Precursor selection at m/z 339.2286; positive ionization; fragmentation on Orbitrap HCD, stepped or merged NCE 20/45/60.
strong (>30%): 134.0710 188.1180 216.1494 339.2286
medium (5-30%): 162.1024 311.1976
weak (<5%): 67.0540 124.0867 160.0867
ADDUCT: [M+H]+
FORMULA: C19H26N6
SMILES: Cc1cnc(N(C)C2CCCN(c3cc(C4CCC4)ncn3)C2)nc1
